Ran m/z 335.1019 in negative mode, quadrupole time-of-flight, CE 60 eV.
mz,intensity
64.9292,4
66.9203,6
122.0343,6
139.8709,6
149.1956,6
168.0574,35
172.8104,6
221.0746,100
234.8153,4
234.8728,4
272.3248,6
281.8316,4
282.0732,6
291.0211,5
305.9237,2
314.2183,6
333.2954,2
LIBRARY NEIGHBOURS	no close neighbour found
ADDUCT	[M-H]-
CANDIDATE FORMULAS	C17H15F3N2O2 (+1.8 ppm), C11H17FN4O7 (+3.1 ppm), C22H18ClF (+3.2 ppm), C11H17F5N2O4 (-5.0 ppm), C11H20ClF3N2O4 (+8.4 ppm); 81 CHNOPSFCl formulas within 10 ppm
FORMULA	C17H15F3N2O2
SMILES	O=C(NCCC(F)(F)F)c1cncc(-c2ccc3c(c2)CCO3)c1
NAME	5-(2,3-dihydro-1-benzofuran-5-yl)-N-(3,3,3-trifluoropropyl)pyridine-3-carboxamide
